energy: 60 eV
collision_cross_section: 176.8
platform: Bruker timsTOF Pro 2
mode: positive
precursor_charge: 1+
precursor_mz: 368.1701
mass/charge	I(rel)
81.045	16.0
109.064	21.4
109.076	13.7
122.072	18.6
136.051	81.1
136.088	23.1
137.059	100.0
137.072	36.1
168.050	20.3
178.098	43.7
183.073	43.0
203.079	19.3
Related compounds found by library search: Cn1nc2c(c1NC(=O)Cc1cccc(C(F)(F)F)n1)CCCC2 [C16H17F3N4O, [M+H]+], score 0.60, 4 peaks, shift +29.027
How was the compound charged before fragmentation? [M+H]+
Monoisotopic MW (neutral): 367.1620
Candidate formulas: C18H25NO7 (-0.8 ppm), C14H22ClN9O (-2.1 ppm), C17H20F3N5O (+2.3 ppm), C11H25N7O5S (-2.6 ppm), C12H26F4N3O3P (-5.4 ppm); 57 CHNOPSFCl formulas within 10 ppm
Which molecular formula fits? C17H20F3N5O
From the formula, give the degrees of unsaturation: 9
Putative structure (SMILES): CN(CC1CCc2nc(C(F)(F)F)cn2C1)c1nccn(C2CC2)c1=O
